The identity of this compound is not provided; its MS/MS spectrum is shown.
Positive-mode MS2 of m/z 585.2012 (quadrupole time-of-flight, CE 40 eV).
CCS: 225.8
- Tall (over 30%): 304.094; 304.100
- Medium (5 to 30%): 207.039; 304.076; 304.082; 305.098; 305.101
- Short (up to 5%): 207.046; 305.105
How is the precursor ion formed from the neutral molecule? [2M+Na]+
Give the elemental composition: C14H16FNO4
Inferred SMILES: C1(N(CC(=O)O)C(=O)c2ccc(F)c(COC)c2)CC1
